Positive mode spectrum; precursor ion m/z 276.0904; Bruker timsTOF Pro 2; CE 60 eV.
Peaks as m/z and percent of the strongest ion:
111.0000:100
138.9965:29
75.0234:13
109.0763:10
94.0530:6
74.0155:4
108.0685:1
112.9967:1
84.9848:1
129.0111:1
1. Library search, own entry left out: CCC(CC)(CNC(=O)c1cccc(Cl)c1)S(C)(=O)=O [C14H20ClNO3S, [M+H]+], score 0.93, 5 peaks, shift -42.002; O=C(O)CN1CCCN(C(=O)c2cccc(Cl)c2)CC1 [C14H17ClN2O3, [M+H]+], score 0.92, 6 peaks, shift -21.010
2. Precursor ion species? [M+H]+
3. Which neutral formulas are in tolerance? C11H15ClFN3O2 (-2.0 ppm), C14H14ClN3O (+2.1 ppm), C9H19F2NO2S2 (+2.2 ppm), C6H12F3N5O4 (-3.7 ppm), C15H9N5O (+8.8 ppm); 31 CHNOPSFCl formulas within 10 ppm
4. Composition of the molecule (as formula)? C14H14ClN3O
5. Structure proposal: Cn1cnc2c1CCN(C(=O)c1cccc(Cl)c1)C2
6. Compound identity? 5-(3-chlorobenzoyl)-1-methyl-1H,4H,5H,6H,7H-imidazo[4,5-c]pyridine
